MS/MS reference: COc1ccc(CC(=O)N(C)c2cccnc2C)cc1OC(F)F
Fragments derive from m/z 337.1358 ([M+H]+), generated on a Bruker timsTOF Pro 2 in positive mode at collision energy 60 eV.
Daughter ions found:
moz: [92.0500, 93.0571, 108.0686, 110.0604, 121.0764, 125.0401, 137.0600, 187.0568]
relInt: [0.39, 0.21, 0.25, 0.36, 0.22, 0.20, 1.00, 0.51]
annotation: ["C6H6N+", "C6H7N+", "C6H8N2+", null, "C7H9N2+", "C7H6FO+", "C8H9O2+", "C9H9F2O2+"]
Collision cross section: 172.4
